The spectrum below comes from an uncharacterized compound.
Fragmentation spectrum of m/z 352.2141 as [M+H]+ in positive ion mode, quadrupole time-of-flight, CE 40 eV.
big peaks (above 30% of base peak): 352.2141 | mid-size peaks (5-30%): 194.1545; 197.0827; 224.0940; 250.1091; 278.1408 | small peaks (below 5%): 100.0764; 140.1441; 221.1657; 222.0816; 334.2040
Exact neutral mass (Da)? 351.2059
Predicted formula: C20H25N5O
Which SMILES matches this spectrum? CC(C)(C)C1CCN(c2ccc3nnc(-c4ccccc4)n3n2)CC1O
